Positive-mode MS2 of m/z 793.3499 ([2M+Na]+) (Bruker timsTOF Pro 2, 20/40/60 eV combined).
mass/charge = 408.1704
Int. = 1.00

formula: C21H24FN3O3
rdbe: 11
